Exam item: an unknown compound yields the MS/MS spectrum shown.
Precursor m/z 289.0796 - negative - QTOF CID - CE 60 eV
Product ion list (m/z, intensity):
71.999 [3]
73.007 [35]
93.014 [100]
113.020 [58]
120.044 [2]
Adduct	[M-H]-
Formula	C15H12F2N2O2
Smiles	c1(NC(=O)c2ccc(F)c(F)c2)cnc2c(c1)COCC2
